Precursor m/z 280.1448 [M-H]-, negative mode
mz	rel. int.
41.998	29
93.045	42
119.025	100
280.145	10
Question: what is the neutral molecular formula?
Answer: C17H19N3O
Question: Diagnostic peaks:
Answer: 41.998 = cyanate
Question: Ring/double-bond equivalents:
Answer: 10
Question: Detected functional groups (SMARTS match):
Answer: urea; benzene ring; pyridine; pyrrolidine
Question: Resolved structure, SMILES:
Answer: C1CC(Cc2ccccc2)CN1C(=O)Nc1ccncc1
Question: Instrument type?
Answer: Orbitrap ID-X
Question: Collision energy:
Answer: NCE 45
